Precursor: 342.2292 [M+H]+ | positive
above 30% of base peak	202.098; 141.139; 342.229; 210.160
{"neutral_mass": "341.2216", "candidate_formulas": "C11H29ClFN9 (+0.2 ppm), C19H27N5O (+1.1 ppm), C17H32N3O2P (-3.8 ppm), C14H27F4N5 (+4.9 ppm); 19 CHNOPSFCl formulas within 10 ppm", "formula": "C19H27N5O", "smiles": "Cc1nc2ccccc2n1CCNC(=O)N1CCC2CCC(C1)N2C", "instrument": "Bruker timsTOF Pro 2", "collision_energy": "20 eV", "ccs": "171.1"}
